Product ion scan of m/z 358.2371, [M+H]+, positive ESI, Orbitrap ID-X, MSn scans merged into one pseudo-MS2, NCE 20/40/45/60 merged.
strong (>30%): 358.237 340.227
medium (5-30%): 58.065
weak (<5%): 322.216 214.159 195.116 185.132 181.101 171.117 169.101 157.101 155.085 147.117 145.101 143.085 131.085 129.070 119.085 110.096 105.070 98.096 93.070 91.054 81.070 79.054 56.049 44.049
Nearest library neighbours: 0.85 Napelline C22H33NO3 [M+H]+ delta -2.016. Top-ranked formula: C22H31NO3. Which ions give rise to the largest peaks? 340.227 C22H30NO2+; 98.096 C6H12N+; 58.065 C3H8N+; 56.049 C3H6N+. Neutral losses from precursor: H2O (water) to 340.227. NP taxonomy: Terpenoids; Diterpenoids. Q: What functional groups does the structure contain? ketone, alcohol, tertiary amine, piperidine. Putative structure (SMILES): C=C1C2CC3(C1O)C1CC4C5(C)CCC(O)C4(C1N(CC)C5)C3CC2=O. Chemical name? Songorine. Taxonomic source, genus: Aconitum.
